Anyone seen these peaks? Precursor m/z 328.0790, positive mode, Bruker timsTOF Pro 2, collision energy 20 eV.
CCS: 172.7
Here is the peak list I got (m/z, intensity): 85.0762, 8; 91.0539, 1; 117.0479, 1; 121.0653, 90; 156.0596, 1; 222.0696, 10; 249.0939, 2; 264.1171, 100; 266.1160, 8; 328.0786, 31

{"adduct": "[M+H]+", "formula": "C13H17N3O3S2", "smiles": "CCCNc1nnc(S(=O)(=O)Cc2cccc(OC)c2)s1"}
